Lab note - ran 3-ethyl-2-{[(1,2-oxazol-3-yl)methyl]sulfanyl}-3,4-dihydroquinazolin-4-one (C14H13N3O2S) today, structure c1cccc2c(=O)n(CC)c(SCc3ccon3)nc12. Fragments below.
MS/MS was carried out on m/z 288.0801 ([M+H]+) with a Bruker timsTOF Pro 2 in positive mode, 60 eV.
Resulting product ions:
77.039,0.19  90.034,0.89  92.050,0.34  117.045,0.34  119.037,0.33  120.045,0.68  132.045,0.17  134.007,0.39  145.041,0.48  147.056,0.19  162.001,1.00  205.044,0.41
Collision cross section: 158.6
